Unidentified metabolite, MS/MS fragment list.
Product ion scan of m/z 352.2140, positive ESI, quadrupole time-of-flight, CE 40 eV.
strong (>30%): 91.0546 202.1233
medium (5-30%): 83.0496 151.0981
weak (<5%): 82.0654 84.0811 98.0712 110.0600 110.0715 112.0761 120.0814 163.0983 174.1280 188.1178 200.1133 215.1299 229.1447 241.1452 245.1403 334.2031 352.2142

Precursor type [M+H]+; M(neutral) = 352.2140 - 1.0073 = 351.2067 Da.
Mass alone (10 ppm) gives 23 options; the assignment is C20H25N5O, error +2.3 ppm, RDBE 11.
Reading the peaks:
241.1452 C14H17N4+, loss of C6H9NO
202.1233 C13H16NO+, loss of C7H10N4
174.1280 C12H16N+, loss of C8H10N4O
151.0981 C7H11N4+, loss of C13H15NO
110.0600 C6H8NO+, loss of C14H18N4
98.0712 C4H8N3+, loss of C16H18N2O
91.0546 C7H7+, loss of C13H19N5O; benzyl/tropylium
83.0496 C5H7O+, loss of C15H19N5
82.0654 C5H8N+, loss of C15H18N4O
Final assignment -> (3S,4S)-1-benzyl-N-[1-(2-cyanoethyl)-5-methyl-1H-pyrazol-3-yl]-4-methylpyrrolidine-3-carboxamide, C20H25N5O, Cc1cc(NC(=O)C2CN(Cc3ccccc3)CC2C)nn1CCC#N
